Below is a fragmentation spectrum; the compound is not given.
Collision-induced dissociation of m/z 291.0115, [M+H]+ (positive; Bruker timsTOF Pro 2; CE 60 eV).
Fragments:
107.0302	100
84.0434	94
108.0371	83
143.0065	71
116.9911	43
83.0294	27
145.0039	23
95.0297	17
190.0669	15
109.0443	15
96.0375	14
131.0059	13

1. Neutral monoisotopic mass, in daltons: 290.0041
2. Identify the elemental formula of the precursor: C9H9ClFN4O2S+
3. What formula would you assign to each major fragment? 143.0065 C7H5ClF+, 108.0371 C7H5F+, 107.0302 C7H4F+
4. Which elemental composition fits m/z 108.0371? C7H5F+
5. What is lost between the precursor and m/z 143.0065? C2H4N4O2S
6. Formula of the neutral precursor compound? C9H8ClFN4O2S
7. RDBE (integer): 7
8. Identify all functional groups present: aniline nitrogen, sulfonamide, benzene ring, aryl fluoride, aryl chloride
9. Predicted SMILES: Cc1cc(S(=O)(=O)Nc2nnc[nH]2)c(Cl)cc1F
